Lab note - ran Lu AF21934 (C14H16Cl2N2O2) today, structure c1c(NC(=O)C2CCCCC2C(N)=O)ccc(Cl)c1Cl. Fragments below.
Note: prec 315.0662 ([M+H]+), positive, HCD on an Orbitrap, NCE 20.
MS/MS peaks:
         m/z    Rel. Int.        label
--------------------------------------
     83.0854            3       C6H11+
    126.0912            7     C7H12NO+
    135.0804            2
    154.0862          100    C8H12NO2+
    270.0448            5 C13H14Cl2NO+
    298.0397           34 C14H14Cl2NO2+
